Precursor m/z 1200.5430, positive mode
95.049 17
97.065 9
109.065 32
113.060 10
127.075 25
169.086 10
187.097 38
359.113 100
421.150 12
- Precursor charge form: [M+NH4]+
- Candidate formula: C57H82O26
- Which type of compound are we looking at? Organooxygen compounds / Carbohydrates and carbohydrate conjugates
- What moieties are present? ester; ketone; phenol; alcohol; methoxy; benzene ring
- Elucidated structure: COC(C(=O)C(O)C(C)O)C1Cc2cc3cc(OC4CC(OC5CC(O)C(OC)C(C)O5)C(OC(C)=O)C(C)O4)c(C)c(O)c3c(O)c2C(=O)C1OC1CC(OC2CC(OC3CC(C)(O)C(OC(C)=O)C(C)O3)C(O)C(C)O2)C(O)C(C)O1
- What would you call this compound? chromomycin a3
- Has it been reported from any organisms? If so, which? Streptomyces griseus, Streptomyces roseiscleroticus, Streptomyces minutiscleroticus
- MS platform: Orbitrap ID-X
- Collision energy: NCE 20%
